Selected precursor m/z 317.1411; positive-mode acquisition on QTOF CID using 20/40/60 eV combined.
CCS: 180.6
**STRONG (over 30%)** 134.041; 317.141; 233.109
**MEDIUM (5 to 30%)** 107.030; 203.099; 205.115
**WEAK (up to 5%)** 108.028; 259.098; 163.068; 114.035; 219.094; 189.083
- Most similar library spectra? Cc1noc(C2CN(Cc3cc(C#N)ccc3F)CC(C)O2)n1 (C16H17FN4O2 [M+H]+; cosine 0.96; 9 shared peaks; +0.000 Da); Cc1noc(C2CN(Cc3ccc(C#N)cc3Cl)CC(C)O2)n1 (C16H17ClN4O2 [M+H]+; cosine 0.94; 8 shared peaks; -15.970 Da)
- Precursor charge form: [M+H]+
- Which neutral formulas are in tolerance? C16H17FN4O2 (+0.9 ppm), C11H20N6O3S (+6.5 ppm), C8H22ClFN8S (-7.1 ppm); 47 CHNOPSFCl formulas within 10 ppm
- Suggest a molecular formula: C16H17FN4O2
- PRECURSOR_FORMULA: C16H18FN4O2+
- Top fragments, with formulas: 233.109 C13H14FN2O+, 205.115 C12H14FN2+, 203.099 C12H12FN2+, 134.041 C8H5FN+, 107.030 C7H4F+
- Present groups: tertiary amine; nitrile; benzene ring; morpholine; aryl fluoride
- What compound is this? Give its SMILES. Cc1noc(C2CN(Cc3cccc(C#N)c3F)CC(C)O2)n1
